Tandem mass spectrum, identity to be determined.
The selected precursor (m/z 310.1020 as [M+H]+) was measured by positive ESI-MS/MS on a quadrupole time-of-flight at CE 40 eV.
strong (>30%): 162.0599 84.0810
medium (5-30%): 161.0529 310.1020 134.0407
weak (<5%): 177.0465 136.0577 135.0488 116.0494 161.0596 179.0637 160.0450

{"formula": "C14H16FN3O2S", "smiles": "O=S(=O)(c1ccc(-n2cccn2)c(F)c1)N1CCCCC1"}
